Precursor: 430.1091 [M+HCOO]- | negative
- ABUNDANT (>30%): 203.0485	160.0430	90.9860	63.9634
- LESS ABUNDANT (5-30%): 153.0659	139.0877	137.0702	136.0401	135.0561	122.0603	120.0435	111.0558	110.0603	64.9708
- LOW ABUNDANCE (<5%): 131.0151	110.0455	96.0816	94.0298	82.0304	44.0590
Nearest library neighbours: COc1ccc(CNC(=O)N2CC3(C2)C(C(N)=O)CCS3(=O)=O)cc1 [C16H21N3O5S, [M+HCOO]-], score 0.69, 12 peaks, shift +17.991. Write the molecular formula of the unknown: C16H20FN3O5S. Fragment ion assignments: 160.0430 C6H10NO2S-, 153.0659 C7H9N2O2-, 139.0877 C7H11N2O-, 122.0603 C7H8NO-, 111.0558 C5H7N2O-, 90.9860 C2H3O2S-, 64.9708 HO2S-, 63.9634 O2S-. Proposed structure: COc1ccc(CNC(=O)N2CC3(C2)C(C(N)=O)CCS3(=O)=O)c(F)c1. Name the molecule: N2-[(2-fluoro-4-methoxyphenyl)methyl]-5,5-dioxo-5lambda6-thia-2-azaspiro[3.4]octane-2,8-dicarboxamide. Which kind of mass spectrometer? Bruker timsTOF Pro 2. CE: 60 eV. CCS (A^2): 195.9.
